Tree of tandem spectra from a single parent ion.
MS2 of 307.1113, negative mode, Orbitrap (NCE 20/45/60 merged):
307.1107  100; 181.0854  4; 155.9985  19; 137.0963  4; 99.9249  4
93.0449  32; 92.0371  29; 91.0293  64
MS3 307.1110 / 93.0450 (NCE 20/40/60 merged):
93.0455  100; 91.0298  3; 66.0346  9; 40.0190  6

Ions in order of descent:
C15H19N2O3S-, minus C10H14O3S gives C5H5N2-
adduct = [M-H]-
formula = C15H20N2O3S
smiles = CC1(C)C2CCC1(CS(=O)(=O)Nc1ccccn1)C(=O)C2
